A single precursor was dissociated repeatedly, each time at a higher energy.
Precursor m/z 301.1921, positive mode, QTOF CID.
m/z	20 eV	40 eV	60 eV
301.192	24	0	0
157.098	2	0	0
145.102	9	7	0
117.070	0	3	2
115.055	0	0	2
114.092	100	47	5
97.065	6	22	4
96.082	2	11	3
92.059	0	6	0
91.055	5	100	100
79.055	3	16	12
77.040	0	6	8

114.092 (C6H12NO+) dominates at low energy and 91.055 (C7H7+) at high energy.
- Precursor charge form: [M+H]+
- For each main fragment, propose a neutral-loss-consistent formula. 114.092 C6H12NO+, 97.065 C6H9O+, 96.082 C6H10N+, 91.055 C7H7+, 79.055 C6H7+
- Write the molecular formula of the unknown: C18H24N2O2
- Elucidated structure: O=C(NC1CC2CCC1O2)NC(c1ccccc1)C1CCC1
